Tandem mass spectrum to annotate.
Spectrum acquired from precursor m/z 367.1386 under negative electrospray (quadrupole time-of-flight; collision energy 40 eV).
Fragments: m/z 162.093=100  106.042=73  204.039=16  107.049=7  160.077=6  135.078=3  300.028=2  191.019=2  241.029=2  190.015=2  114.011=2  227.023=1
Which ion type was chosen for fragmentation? [M-H]-. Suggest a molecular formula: C17H19F3N4O2. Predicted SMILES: CC1CN(C(=O)NCc2cn(C)nc2C(F)(F)F)Cc2ccccc2O1.
